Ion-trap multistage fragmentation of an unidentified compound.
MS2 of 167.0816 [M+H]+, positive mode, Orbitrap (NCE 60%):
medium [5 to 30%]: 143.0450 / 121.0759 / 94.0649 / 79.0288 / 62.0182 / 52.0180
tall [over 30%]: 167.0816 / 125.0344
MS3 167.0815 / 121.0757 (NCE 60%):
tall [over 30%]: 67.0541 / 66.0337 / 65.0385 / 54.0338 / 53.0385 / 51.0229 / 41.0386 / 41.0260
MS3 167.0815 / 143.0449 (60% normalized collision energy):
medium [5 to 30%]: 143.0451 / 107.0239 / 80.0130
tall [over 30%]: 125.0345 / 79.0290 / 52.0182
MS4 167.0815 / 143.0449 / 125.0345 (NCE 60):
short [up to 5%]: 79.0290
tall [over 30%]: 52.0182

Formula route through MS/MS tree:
C8H11N2O2+, minus CH2O2 gives C7H9N2+
{"formula": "C8H10N2O2", "smiles": "O=C(O)c1cn2c(n1)CCCC2"}
